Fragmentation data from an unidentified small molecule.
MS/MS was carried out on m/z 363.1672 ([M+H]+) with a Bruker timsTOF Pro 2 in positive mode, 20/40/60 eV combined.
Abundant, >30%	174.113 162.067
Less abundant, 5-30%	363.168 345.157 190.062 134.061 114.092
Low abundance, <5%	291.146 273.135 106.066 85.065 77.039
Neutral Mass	362.1590
Formula	C17H22N4O5
Smiles	C(CN(CC1CCCO1)C(=O)Cc1c(C)[nH]c2ccnn2c1=O)C(=O)O
